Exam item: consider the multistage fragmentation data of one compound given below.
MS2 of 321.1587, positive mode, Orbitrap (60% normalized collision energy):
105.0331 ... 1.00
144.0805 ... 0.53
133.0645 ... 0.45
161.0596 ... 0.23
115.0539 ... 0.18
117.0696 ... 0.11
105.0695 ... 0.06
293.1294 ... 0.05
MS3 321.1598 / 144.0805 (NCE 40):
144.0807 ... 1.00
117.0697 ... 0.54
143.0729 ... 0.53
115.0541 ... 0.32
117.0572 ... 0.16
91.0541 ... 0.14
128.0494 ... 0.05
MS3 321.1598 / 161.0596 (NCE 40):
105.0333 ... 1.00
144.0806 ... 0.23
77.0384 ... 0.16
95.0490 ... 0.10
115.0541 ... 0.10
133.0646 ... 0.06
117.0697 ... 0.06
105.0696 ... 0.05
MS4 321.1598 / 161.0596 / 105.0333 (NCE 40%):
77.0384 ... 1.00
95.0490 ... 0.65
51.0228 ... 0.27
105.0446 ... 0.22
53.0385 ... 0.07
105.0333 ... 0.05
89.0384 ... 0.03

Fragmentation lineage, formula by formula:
C20H21N2O2+, minus C10H11NO2 gives C10H10N+
C20H21N2O2+, minus C10H12N2 gives C10H9O2+, minus C3H4O gives C7H5O+
Question: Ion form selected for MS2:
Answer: [M+H]+
Question: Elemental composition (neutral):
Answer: C20H20N2O2
Question: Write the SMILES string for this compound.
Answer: O=C(CCC(=O)c1ccccc1)NCCc1c[nH]c2ccccc12
